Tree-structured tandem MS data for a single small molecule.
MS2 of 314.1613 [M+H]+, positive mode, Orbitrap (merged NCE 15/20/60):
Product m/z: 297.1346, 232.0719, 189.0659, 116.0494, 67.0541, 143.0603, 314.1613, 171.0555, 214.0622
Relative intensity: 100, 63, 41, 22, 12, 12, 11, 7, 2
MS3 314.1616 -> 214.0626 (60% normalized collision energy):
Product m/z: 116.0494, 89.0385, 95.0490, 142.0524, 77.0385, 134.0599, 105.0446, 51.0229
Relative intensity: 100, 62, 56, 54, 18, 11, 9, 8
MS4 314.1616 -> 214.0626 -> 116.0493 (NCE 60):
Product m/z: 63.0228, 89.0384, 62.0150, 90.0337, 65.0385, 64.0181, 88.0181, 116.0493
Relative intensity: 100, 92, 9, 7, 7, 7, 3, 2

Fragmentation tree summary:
C16H20N5O2+ -(C5H12N2)-> C11H8N3O2+
Formula: C16H19N5O2
Smiles: NC(=O)c1cc(C(=O)NCC(N)C2CC2)nn1-c1ccccc1
